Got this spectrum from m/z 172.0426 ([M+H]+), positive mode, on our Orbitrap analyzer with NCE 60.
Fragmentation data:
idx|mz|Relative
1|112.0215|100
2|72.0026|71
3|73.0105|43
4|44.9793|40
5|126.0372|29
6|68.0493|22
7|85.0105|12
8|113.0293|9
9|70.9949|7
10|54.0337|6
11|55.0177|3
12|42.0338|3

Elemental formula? C7H9NO2S. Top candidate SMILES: Cc1csc(CCC(=O)O)n1.
